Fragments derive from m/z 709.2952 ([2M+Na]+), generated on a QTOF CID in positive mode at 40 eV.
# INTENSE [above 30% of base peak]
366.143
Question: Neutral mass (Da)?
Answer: 343.1532
Question: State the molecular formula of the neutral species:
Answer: C18H21N3O4
